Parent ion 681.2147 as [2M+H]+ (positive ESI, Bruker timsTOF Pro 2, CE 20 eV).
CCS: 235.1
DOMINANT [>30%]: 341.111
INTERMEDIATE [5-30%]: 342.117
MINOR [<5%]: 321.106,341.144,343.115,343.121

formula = C16H15F3N2O3
fragments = 341.111 C16H16F3N2O3+
